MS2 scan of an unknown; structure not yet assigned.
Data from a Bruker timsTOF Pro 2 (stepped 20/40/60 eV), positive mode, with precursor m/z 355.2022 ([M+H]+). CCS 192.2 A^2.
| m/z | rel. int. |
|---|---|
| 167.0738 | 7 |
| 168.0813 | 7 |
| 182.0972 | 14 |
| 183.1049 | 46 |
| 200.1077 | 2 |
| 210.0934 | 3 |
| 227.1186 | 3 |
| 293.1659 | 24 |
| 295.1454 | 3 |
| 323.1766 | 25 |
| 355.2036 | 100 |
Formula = C21H26N2O3
Smiles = c12cc(C)ccc1nc(C1CC1)cc2C(=O)NCC1(OC)CCOCC1
Name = 2-cyclopropyl-N-[(4-methoxyoxan-4-yl)methyl]-6-methylquinoline-4-carboxamide
